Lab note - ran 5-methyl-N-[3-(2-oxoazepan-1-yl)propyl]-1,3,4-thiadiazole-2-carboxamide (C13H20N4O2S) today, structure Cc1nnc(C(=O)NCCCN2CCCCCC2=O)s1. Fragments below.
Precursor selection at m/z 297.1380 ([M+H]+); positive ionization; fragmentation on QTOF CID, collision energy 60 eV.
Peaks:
98.0972 Th, 100 C6H12N+; 99.0018 Th, 23 C3H3N2S+; 126.0921 Th, 20 C7H12NO+; 101.0177 Th, 15 C3H5N2S+; 126.9968 Th, 11 C4H3N2OS+; 154.1233 Th, 7 C9H16NO+; 79.0544 Th, 7 C6H7+; 81.0704 Th, 5 C6H9+; 156.0237 Th, 4 C5H6N3OS+; 69.0704 Th, 3 C5H9+; 77.0387 Th, 2 C6H5+
CCS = 168.8
